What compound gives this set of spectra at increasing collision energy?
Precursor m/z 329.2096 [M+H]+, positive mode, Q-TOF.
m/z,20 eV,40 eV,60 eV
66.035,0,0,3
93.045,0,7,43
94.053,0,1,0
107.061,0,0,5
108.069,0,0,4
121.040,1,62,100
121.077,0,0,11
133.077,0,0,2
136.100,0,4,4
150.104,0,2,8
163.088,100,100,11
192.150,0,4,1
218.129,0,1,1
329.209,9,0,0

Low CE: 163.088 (C9H11N2O+) most intense. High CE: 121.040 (C6H5N2O+) most intense.
Formula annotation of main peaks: 163.088 C9H11N2O+; 121.077 C7H9N2+; 121.040 C6H5N2O+; 93.045 C5H5N2+. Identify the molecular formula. C17H24N6O. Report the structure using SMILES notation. CC(C)Nc1ccc(C(=O)N2CCC(Cn3ccnn3)CC2)cn1.
